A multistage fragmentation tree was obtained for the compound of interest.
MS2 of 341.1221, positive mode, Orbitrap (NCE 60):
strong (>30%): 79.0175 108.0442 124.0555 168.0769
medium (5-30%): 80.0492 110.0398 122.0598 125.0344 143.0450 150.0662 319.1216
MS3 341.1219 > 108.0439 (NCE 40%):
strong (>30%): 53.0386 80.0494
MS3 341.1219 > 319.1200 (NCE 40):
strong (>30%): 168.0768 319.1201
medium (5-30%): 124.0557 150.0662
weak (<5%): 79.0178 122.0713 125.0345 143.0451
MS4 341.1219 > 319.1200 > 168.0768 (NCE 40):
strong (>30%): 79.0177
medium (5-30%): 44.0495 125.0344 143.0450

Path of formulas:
C15H16F3N4O2+ -(C9H10F3N3O)-> C6H6NO+
Q: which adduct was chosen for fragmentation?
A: [M+H]+
Q: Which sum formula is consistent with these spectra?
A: C15H15F3N4O2
Q: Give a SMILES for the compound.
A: C1c2cc(C(F)(F)F)nn2CCN1C(=O)CCc1ccc(=O)[nH]c1
